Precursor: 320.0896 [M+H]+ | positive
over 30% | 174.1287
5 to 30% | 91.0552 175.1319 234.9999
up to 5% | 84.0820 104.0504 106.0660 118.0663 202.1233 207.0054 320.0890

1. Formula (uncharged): C15H17N3OS2
2. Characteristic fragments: 91.0552 = benzyl/tropylium
3. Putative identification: 2-phenyl-1-(piperidin-1-yl)-2-(1,3,4-thiadiazol-2-ylsulfanyl)ethan-1-one
4. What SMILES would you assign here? c1(SC(C(=O)N2CCCCC2)c2ccccc2)nncs1
5. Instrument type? Bruker timsTOF Pro 2
6. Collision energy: 20/40/60 eV combined
7. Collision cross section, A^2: 168.1
